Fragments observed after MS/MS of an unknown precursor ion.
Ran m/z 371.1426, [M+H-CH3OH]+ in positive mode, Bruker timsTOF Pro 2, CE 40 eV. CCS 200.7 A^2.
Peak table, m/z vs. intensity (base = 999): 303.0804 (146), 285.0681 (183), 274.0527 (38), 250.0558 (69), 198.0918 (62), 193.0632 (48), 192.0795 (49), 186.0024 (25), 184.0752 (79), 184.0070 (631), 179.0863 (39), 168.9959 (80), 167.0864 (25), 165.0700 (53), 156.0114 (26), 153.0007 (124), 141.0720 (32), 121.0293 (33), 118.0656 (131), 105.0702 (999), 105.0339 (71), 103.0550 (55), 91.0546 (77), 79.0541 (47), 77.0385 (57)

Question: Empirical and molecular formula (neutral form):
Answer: C21H26N2O4S
Question: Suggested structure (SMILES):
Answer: COCc1cccc(CNC(=O)c2cccc(S(=O)(=O)NC3CCCC3)c2)c1
Question: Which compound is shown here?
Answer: 3-(cyclopentylsulfamoyl)-N-{[3-(methoxymethyl)phenyl]methyl}benzamide
